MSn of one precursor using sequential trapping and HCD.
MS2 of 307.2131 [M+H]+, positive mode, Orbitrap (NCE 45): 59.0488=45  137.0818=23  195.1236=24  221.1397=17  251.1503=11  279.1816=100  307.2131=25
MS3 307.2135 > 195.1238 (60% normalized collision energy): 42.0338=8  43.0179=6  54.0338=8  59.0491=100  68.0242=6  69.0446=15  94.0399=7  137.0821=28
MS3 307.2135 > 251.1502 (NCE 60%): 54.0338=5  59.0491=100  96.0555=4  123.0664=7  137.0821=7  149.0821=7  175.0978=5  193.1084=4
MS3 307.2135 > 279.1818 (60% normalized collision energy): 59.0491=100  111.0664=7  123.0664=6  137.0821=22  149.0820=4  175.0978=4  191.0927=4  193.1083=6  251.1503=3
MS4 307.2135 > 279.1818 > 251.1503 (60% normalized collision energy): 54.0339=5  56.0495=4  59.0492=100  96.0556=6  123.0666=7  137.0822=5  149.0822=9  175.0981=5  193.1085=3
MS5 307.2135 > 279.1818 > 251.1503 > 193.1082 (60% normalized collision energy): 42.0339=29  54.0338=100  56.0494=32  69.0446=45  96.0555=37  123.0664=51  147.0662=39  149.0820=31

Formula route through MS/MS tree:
C16H27N4O2+ -(C7H12O)-> C9H15N4O+
C16H27N4O2+ -(C4H8)-> C12H19N4O2+
C16H27N4O2+ -(C2H4)-> C14H23N4O2+ -(C2H4)-> C12H19N4O2+ -(C3H6O)-> C9H13N4O+
formula: C16H26N4O2
smiles: COCCn1c(C2CCC2)nnc1N1CCOC2(CCC2)C1
